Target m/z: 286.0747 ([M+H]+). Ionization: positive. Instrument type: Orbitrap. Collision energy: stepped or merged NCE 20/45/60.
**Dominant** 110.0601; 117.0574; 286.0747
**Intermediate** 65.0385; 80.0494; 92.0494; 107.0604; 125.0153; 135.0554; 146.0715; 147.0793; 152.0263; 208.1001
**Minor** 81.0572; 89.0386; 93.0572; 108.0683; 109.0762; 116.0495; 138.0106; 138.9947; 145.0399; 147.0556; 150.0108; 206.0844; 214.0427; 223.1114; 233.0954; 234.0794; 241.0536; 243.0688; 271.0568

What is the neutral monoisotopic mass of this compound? 285.0669
Assignment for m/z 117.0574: C8H7N+
Identify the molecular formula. C15H12ClN3O
What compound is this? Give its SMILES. Nc1cccc(Nc2ncc(-c3ccc(Cl)cc3)o2)c1
What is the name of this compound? SIRT7 inhibitor 97491
